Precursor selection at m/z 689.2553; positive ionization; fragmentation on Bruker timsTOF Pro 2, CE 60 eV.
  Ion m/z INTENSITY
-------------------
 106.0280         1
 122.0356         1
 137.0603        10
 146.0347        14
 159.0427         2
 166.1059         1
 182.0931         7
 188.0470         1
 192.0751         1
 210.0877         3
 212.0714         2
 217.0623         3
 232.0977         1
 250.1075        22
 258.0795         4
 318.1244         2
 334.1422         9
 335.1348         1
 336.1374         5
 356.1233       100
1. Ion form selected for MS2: [2M+Na]+
2. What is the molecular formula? C16H19N3O5
3. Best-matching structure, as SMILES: COc1ccccc1OCC(=O)N1CCOCC1c1nc(C)no1
4. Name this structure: 2-(2-methoxyphenoxy)-1-[3-(3-methyl-1,2,4-oxadiazol-5-yl)morpholin-4-yl]ethan-1-one
